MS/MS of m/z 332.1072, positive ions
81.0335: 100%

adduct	[M+H]+
neutral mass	331.0991
formula	C16H17N3O3S
fragments	81.0335 C5H5O+
groups	thioether, furan
smiles	c1coc(Cn2c(SC3CCOCC3)nnc2-c2ccco2)c1
instrument	Bruker timsTOF Pro 2
collision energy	60 eV
ccs	175.5
